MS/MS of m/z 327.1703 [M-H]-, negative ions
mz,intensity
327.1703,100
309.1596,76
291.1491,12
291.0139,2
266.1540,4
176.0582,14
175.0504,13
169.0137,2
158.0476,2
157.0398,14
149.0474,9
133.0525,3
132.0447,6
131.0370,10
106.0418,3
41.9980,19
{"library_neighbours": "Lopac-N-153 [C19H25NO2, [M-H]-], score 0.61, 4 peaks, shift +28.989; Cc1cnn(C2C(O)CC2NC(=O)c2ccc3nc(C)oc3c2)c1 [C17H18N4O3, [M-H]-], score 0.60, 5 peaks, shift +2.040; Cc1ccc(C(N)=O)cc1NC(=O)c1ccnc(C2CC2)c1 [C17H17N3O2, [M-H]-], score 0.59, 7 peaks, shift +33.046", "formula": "C19H24N2O3", "fragments": "309.1596 C19H21N2O2-; 176.0582 C9H8N2O2-; 41.9980 CNO-", "neutral_losses": "H2O (water) to 309.1596", "diagnostic_ions": "41.9980 = cyanate", "smiles": "CC(CCc1ccccc1)NCC(O)c1ccc(O)c(C(N)=O)c1", "name": "labetalol", "instrument": "Orbitrap ID-X", "collision_energy": "merged NCE 20/30/60"}
